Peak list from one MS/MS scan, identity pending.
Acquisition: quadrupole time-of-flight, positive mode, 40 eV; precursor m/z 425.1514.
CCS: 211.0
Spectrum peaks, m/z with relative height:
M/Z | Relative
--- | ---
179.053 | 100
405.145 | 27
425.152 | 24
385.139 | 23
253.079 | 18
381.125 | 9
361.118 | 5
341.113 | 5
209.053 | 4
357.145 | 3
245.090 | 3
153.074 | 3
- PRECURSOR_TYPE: [M+H]+
- m/z 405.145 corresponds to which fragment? C21H23F2N2O2S+
- What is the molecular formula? C21H23F3N2O2S
- Annotation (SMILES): O=C(Nc1ccc(N2CCOCC2)cc1C(F)(F)F)c1cc2c(s1)CCCCC2
